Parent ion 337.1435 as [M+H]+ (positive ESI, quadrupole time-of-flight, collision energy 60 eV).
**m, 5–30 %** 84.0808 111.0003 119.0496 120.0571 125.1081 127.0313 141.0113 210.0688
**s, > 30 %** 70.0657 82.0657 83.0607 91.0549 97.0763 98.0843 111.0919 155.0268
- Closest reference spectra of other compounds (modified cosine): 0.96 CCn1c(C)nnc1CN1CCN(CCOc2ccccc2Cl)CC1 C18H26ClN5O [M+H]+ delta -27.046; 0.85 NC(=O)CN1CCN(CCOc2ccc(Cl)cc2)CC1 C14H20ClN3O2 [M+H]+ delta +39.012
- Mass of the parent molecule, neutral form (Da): 336.1353
- Possible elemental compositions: C13H21F5O4 (+0.7 ppm), C8H23Cl2FN8O (+1.9 ppm), C16H21ClN4O2 (+2.7 ppm), C14H22F6S (+4.7 ppm), C19H25FS2 (-5.8 ppm); 63 CHNOPSFCl formulas within 10 ppm
- Formula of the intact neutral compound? C16H21ClN4O2
- Structure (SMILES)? Cc1nnc(CN2CCN(CCOc3ccccc3Cl)CC2)o1
